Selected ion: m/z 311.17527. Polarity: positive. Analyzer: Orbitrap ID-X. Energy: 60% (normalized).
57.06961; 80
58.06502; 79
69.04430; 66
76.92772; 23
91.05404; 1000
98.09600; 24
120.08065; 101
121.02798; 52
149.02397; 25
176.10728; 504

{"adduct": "[M+H]+", "formula": "C19H22N2O2", "precursor_ion": "C19H23N2O2+", "diagnostic_ions": "91.05404 = benzyl/tropylium", "class": "Benzene and substituted derivatives", "smiles": "O=C(Cc1ccccc1)NCCCNC(=O)Cc1ccccc1"}
